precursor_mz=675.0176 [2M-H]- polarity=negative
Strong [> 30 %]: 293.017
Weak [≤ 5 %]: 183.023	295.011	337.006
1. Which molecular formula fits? C14H11ClN2O4S
2. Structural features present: carboxylic acid; sulfonamide; benzene ring; pyridine; aryl chloride
3. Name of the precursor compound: 2-chloro-4-{1H,2H,3H-pyrrolo[3,2-c]pyridine-1-sulfonyl}benzoic acid
4. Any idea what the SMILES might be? Clc1cc(S(=O)(=O)N2CCc3cnccc32)ccc1C(=O)O
5. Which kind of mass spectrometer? Bruker timsTOF Pro 2
6. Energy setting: 40 eV
7. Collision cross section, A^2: 228.8
